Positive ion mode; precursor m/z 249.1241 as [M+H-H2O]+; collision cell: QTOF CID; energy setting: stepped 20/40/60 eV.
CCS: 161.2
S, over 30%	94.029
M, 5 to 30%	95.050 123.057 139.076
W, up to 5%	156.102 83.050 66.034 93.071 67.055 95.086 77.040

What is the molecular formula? C13H18N2O4. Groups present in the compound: carboxylic acid, amide. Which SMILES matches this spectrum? O=C(NCC(C(=O)O)C1CCOCC1)c1ccc[nH]1.
